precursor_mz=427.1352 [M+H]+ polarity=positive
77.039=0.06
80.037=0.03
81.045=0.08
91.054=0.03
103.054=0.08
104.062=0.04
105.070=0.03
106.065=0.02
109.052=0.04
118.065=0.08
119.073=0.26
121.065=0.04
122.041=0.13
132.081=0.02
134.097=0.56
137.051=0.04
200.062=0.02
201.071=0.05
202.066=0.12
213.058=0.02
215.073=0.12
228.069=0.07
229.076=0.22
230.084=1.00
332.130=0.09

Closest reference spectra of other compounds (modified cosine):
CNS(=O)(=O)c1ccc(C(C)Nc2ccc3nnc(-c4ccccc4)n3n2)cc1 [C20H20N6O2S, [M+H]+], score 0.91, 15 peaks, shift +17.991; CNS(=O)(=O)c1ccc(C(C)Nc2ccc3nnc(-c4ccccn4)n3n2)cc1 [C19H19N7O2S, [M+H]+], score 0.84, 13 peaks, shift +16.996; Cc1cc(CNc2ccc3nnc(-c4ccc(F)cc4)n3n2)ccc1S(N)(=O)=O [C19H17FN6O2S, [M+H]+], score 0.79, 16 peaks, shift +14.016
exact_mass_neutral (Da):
426.1274
Which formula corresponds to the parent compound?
C20H19FN6O2S
Annotate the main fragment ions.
332.130 C19H15FN5+; 230.084 C11H9FN5+; 228.069 C11H7FN5+; 215.073 C11H8FN4+; 118.065 C8H8N+; 105.070 C8H9+; 103.054 C8H7+; 77.039 C6H5+
What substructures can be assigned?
sulfonamide; benzene ring; aryl fluoride
Elucidated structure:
CNS(=O)(=O)c1ccc(C(C)Nc2ccc3nnc(-c4ccc(F)cc4)n3n2)cc1
Instrument:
Bruker timsTOF Pro 2
CE:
60 eV
Collision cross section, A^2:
194.9
